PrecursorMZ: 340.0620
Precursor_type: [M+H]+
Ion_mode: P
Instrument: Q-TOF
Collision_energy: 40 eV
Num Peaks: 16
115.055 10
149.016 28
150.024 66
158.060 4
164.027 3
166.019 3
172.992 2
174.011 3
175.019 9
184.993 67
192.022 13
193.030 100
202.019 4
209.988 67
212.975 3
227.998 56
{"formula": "C15H15Cl2N3O2", "smiles": "Cc1noc(C)c1NC(=O)N1CCc2c(ccc(Cl)c2Cl)C1"}
